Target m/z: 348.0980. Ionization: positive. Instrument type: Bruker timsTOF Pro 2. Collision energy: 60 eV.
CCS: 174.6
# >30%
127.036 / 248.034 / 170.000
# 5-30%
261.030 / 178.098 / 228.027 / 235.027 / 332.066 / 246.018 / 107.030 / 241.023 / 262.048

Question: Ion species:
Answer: [M+H]+
Question: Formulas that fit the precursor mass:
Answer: C11H15ClFN7O3 (-0.5 ppm), C17H15F2N3OS (+1.0 ppm), C10H21NO10S (+6.1 ppm), C17H10FN7O (-6.8 ppm), C15H9N9O2 (+8.1 ppm); 90 CHNOPSFCl formulas within 10 ppm
Question: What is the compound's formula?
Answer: C17H15F2N3OS
Question: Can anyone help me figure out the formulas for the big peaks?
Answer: 332.066 C16H12F2N3OS+
Question: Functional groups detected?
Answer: benzene ring, thiazole, aryl fluoride
Question: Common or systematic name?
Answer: 4-[4-(2,5-difluorophenyl)-1,3-thiazol-2-yl]-5,6-diethyl-2,3-dihydropyridazin-3-one
Question: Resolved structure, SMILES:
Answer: c1(CC)n[nH]c(=O)c(-c2nc(-c3cc(F)ccc3F)cs2)c1CC
